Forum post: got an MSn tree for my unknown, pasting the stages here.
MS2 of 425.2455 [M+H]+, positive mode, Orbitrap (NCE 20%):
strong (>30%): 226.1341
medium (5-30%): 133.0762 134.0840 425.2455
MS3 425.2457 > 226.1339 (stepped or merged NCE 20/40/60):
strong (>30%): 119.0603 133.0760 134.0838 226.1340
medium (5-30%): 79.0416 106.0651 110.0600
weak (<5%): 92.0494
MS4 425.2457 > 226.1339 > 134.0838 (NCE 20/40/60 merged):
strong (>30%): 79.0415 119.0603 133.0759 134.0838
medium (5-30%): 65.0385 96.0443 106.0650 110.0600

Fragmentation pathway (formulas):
C26H29N6+ -(C12H13N3)-> C14H16N3+ -(C6H6N)-> C8H10N2+
Molecular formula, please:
C26H28N6
Name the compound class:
Organoheterocyclic compounds > Pyridines and derivatives > 2-pyridylmethylamines
Q: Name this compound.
TPEN
Which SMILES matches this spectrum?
c1ccc(CN(CCN(Cc2ccccn2)Cc2ccccn2)Cc2ccccn2)nc1
